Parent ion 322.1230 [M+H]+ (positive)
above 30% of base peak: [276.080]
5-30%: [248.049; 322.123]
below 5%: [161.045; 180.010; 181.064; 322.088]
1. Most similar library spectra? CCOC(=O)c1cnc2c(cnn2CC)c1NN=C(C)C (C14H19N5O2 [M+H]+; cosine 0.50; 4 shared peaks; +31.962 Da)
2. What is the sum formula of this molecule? C15H19N3O3S
3. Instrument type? Orbitrap ID-X
4. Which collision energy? NCE 20
